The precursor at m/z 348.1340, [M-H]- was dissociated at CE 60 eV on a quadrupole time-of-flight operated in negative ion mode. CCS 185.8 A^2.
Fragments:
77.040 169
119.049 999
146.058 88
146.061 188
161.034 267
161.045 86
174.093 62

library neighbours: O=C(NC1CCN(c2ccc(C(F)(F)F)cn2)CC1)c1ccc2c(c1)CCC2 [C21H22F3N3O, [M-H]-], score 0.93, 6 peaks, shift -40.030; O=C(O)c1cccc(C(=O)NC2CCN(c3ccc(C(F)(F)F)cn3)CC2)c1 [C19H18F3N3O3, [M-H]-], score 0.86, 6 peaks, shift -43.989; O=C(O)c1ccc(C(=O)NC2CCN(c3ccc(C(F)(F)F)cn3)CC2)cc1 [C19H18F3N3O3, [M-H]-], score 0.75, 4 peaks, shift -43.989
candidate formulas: C15H19F4N3O2 (-0.2 ppm), C18H18F3N3O (+3.1 ppm), C11H21FN7O3P (-4.2 ppm); 63 CHNOPSFCl formulas within 10 ppm
formula: C18H18F3N3O
fragments: 174.093 C11H12NO-, 161.034 C6H4F3N2-, 146.061 C9H8NO-, 119.049 C8H7O-, 77.040 C6H5-
smiles: C1CN(c2ccc(C(F)(F)F)cn2)CCC1NC(=O)c1ccccc1
name: N-{1-[5-(trifluoromethyl)pyridin-2-yl]piperidin-4-yl}benzamide
